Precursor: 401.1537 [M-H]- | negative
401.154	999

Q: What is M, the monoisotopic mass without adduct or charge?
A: 402.1613
Q: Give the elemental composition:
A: C21H26N2O4S
Q: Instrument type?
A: Orbitrap ID-X
Q: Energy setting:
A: NCE 20
